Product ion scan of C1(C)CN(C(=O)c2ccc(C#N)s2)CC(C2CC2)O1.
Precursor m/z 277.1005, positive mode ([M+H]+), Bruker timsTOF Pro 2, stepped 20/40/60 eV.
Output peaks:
[64.0185, 2] C4H2N+ / [107.9906, 10] C5H2NS+ / [122.0063, 4] C6H4NS+ / [124.1127, 5] C8H14N+ / [135.9854, 100] C6H2NOS+ / [176.0526, 3] C10H10NS+ / [193.0440, 3] C9H9N2OS+ / [194.0273, 4] C9H8NO2S+ / [259.0907, 8] C14H15N2OS+ / [277.1007, 16] C14H17N2O2S+
Collision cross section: 167.0
